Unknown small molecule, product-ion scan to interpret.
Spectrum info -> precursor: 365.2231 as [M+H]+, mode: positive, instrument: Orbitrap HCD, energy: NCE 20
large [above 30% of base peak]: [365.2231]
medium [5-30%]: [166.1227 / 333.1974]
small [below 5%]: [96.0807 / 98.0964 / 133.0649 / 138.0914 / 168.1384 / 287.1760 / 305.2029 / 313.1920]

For [M+H]+ the neutral molecule weighs 365.2231 - 1.0073 = 364.2158.
formula_candidates=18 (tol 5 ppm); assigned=C20H29FN2O3; error=-1.1 ppm; rdbe=7
Formulas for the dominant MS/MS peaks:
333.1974 C19H26FN2O2+, loss of methanol (CH4O)
166.1227 C10H16NO+, loss of C10H14FNO2
Confirmed: C(C1CCOC1)N1CCC(NC(=O)C(C)(OC)c2ccccc2F)CC1 (C20H29FN2O3).
